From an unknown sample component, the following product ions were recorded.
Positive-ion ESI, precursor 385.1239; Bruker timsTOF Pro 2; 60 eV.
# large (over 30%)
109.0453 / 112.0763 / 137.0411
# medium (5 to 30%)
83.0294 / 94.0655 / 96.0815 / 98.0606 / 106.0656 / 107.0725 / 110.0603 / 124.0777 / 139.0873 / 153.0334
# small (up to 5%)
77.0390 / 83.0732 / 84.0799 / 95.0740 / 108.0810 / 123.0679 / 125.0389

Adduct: [M+H]+
Formula: C17H21FN2O5S
Smiles: Cc1cc(C(=O)O)c(F)c(S(=O)(=O)N2CCC3(CCN(C)C3=O)CC2)c1
